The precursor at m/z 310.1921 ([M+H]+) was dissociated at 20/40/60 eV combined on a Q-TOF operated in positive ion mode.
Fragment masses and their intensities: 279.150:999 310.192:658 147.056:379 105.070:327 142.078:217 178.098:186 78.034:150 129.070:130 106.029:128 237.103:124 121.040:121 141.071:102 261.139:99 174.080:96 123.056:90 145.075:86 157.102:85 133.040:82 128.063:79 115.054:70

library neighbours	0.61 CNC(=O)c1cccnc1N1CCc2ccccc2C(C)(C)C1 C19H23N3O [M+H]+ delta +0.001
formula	C19H23N3O
neutral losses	CH5N (methylamine) to 279.150
smiles	CNC(=O)c1cccnc1N1CC(c2ccccc2C)CC1C
